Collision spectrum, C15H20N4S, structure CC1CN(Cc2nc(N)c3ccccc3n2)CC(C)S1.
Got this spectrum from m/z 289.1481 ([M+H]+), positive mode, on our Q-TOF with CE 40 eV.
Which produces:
high [30-100%] | 102.037 144.085 146.072 159.080
mid [5-30%] | 158.072 173.083 187.099 215.130
Collision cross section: 167.1
